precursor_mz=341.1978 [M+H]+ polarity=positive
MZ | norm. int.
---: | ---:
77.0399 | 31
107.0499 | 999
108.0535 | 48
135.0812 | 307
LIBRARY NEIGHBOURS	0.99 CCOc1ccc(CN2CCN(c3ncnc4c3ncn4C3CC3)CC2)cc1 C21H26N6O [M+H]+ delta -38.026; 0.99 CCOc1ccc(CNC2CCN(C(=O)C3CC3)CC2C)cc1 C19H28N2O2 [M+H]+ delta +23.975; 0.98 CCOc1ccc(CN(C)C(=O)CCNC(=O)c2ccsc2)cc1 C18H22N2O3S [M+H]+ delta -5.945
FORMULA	C19H24N4O2
SMILES	CCOc1ccc(CN2CCN(C(=O)c3cnc(C)cn3)CC2)cc1
NAME	2-{4-[(4-ethoxyphenyl)methyl]piperazine-1-carbonyl}-5-methylpyrazine
INSTRUMENT	Bruker timsTOF Pro 2
COLLISION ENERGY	40 eV
CCS	192.6
